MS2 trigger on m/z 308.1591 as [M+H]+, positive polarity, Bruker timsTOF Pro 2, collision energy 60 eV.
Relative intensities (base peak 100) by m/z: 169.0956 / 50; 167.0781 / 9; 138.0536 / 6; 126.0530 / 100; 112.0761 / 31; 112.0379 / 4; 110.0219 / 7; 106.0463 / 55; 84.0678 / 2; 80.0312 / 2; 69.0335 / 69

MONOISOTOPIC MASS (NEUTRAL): 307.1508. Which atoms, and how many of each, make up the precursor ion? C13H21F3N3O2+. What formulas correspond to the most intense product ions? 169.0956 C6H12F3N2+, 126.0530 C4H7F3N+, 112.0761 C6H10NO+, 106.0463 C4H6F2N+, 69.0335 C4H5O+. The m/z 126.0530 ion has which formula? C4H7F3N+. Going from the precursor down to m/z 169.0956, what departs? C7H9NO2. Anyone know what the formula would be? C13H20F3N3O2. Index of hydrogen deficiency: 4. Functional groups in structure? amide, lactam, tertiary amine, piperazine, trifluoromethyl. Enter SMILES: CC1CC(=O)NC(C(=O)N2CCN(CC(F)(F)F)CC2)C1.
